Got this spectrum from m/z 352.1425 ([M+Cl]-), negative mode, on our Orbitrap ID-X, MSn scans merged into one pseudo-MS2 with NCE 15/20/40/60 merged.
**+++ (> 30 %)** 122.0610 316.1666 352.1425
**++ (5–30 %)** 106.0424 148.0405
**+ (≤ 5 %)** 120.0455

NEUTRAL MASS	317.1739
FORMULA	C17H23N3O3
FRAGMENTS	316.1666 C17H22N3O3-; 148.0405 C8H6NO2-; 122.0610 C7H8NO-; 120.0455 C7H6NO-
NEUTRAL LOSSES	ClH (hydrogen chloride) to 316.1666
SMILES	O=C(NCc1cccc(O)c1)NC1CCN(C(=O)C2CC2)CC1
